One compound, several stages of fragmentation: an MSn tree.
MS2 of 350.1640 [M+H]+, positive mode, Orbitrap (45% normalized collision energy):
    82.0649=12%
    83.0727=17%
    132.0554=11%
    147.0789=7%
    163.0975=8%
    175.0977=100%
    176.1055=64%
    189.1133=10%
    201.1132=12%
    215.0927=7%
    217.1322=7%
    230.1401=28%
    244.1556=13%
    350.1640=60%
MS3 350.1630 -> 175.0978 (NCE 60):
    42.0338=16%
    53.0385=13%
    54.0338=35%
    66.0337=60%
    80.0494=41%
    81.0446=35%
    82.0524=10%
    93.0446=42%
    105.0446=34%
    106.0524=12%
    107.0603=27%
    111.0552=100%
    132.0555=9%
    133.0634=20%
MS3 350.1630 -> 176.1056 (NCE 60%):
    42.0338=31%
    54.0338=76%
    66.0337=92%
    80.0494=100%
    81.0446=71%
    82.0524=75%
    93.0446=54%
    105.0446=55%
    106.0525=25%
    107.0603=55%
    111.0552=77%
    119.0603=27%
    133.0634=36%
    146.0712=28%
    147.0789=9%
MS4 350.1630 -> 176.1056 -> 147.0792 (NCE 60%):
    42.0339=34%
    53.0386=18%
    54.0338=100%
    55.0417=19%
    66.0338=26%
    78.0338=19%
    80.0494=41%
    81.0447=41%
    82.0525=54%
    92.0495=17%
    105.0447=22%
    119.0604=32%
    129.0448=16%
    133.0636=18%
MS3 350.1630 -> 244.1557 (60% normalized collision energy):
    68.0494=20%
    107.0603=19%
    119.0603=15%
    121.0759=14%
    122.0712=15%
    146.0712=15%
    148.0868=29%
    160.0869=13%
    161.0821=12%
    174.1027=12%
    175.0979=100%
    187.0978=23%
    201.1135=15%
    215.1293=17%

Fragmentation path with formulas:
C16H24N5O2S+ -(C7H13NO2S)-> C9H11N4+
C16H24N5O2S+ -(C7H12NO2S)-> C9H12N4+ -(CH3N)-> C8H9N3+
C16H24N5O2S+ -(C3H6O2S)-> C13H18N5+
Q: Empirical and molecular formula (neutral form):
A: C16H23N5O2S
Q: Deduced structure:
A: Cc1cc(N2CCC(N(C)S(=O)(=O)C3CC3)C2)n2nc(C)cc2n1
